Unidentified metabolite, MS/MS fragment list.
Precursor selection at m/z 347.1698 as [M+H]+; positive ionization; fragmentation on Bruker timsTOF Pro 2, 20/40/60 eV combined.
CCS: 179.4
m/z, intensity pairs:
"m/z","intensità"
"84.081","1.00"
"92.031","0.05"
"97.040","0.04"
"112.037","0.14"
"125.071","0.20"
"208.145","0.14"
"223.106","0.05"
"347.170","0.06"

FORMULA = C15H21F3N4O2
NAME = 1-[2-(5-cyclobutyl-1,3,4-oxadiazol-2-yl)piperidin-1-yl]-2-[(2,2,2-trifluoroethyl)amino]ethan-1-one
SMILES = O=C(CNCC(F)(F)F)N1CCCCC1c1nnc(C2CCC2)o1
